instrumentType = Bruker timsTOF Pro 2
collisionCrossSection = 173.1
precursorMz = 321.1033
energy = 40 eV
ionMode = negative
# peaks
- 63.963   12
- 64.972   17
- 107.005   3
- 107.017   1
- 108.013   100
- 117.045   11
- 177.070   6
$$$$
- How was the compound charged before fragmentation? [M-H]-
- Which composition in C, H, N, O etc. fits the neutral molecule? C14H18N4O3S
- Resolved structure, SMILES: CCNS(=O)(=O)C1CCN(C(=O)c2cnn3ccccc23)C1
